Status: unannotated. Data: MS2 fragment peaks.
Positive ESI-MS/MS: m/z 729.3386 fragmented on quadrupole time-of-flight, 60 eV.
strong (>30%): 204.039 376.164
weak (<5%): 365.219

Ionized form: [2M+Na]+. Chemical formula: C20H23N3O3. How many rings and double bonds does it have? 11. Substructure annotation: amide, benzene ring, pyrimidine. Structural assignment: Cn1c(=O)[nH]cc(C(=O)N2CC3(CCCCC3)C2c2ccccc2)c1=O.
